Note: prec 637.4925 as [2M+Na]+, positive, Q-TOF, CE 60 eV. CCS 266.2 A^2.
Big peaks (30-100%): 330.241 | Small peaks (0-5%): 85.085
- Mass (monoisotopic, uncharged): 307.2511
- What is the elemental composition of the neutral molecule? C19H33NO2
- Major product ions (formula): 330.241 C19H33NNaO2+
